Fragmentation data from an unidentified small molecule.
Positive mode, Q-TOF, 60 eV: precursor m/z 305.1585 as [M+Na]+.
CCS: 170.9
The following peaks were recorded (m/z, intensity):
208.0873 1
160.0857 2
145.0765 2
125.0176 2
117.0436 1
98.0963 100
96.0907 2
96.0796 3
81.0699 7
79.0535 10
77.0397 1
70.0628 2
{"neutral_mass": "282.1692", "fragments": "98.0963 C6H12N+; 81.0699 C6H9+; 79.0535 C6H7+", "formula": "C13H22N4O3", "groups": "methoxy, urea", "smiles": "CCNC(=O)N1CCCCCC1c1noc(COC)n1"}
